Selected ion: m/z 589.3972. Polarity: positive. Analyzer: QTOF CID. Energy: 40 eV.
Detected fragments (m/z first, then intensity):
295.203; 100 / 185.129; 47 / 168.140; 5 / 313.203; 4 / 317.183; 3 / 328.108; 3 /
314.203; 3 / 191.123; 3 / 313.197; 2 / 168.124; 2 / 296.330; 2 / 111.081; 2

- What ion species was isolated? [2M+H]+
- Molecular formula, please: C16H26N2O3
- Compound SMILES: O=C1OCCC1N1CCCN(C(=O)CC2CCCC2)CC1
- Name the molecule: 3-[4-(2-cyclopentylacetyl)-1,4-diazepan-1-yl]oxolan-2-one
